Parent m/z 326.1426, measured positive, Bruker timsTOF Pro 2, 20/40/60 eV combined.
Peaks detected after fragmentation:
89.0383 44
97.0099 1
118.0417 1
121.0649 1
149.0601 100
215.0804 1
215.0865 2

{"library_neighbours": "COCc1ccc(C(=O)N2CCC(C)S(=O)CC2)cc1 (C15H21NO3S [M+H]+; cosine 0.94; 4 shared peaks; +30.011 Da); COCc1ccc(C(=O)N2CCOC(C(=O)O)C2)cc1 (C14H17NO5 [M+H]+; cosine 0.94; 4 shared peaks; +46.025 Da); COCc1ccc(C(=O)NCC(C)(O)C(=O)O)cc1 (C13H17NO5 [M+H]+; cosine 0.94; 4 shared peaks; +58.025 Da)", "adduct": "[M+H]+", "candidate_formulas": "C16H23NO4S (+1.7 ppm), C19H20ClN3 (+2.3 ppm), C14H25F2NOS2 (+2.3 ppm), C12H23NO9 (-6.0 ppm), C8H19F4N5O4 (-6.1 ppm); 38 CHNOPSFCl formulas within 10 ppm", "formula": "C16H23NO4S", "fragments": "149.0601 C9H9O2+, 89.0383 C7H5+", "smiles": "CCCN(C(=O)c1ccc(COC)cc1)C1CCS(=O)(=O)C1"}
